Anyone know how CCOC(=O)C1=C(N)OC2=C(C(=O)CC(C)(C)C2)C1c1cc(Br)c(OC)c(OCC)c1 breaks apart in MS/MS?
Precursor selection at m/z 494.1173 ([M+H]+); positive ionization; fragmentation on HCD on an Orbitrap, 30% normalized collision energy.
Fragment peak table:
<peaks>
83.0490(0.04) "C5H7O+"
114.0550(0.03) "C5H8NO2+"
141.0911(0.03) "C8H13O2+"
152.0832(0.04) "C9H12O2+"
202.9704(0.04) "C7H8BrO2+"
218.0813(0.29) "C12H12NO3+"
236.0918(0.14) "C12H14NO4+"
253.9812(0.02)
264.1229(1.00) "C14H18NO4+"
282.0128(0.15) "C12H13BrNO2+"
301.1439(0.14) "C18H21O4+"
326.0034(0.02) "C13H13BrNO4+"
354.0337(0.02) "C15H17BrNO4+"
381.0699(0.21) "C18H22BrO4+"
448.0759(0.23) "C21H23BrNO5+"
</peaks>
